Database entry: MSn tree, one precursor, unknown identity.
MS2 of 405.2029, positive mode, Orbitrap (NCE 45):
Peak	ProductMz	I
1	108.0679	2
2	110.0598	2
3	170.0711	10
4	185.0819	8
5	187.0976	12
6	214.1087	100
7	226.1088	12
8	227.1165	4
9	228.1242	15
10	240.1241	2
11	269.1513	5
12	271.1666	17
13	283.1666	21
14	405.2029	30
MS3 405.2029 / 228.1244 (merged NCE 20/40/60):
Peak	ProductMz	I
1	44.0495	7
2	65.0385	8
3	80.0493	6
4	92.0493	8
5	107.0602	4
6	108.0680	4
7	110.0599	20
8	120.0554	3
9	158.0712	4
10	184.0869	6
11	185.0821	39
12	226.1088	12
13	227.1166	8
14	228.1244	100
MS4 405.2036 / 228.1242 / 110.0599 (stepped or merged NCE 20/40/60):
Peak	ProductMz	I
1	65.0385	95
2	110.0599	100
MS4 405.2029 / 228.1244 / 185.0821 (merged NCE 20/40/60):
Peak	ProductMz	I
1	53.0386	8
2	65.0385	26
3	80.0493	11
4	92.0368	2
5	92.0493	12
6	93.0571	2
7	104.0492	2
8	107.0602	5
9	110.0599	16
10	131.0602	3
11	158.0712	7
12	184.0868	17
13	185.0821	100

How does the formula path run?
C22H25N6O2+, minus C10H11NO2 gives C12H14N5+, minus C2H5N gives C10H9N4+
adduct: [M+H]+
formula: C22H24N6O2
smiles: Cc1ccnc(Nc2ccc(N3CCN(C(=O)COc4ccccc4)CC3)nn2)c1
